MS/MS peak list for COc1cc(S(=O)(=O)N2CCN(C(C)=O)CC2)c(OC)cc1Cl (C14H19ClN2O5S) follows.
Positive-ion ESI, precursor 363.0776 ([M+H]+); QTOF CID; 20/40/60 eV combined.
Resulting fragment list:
77.038 16 C6H5+
85.076 48 C4H9N2+
108.057 17
111.000 11 C6H4Cl+
124.052 6
125.987 10
141.011 11 C7H6ClO+
143.026 12 C7H8ClO+
149.038 18
159.021 7 C7H8ClO2+
171.021 10 C8H8ClO2+
172.028 7
187.016 8
234.983 6 C8H8ClO4S+
321.067 100 C12H18ClN2O4S+
363.078 24 C14H20ClN2O5S+
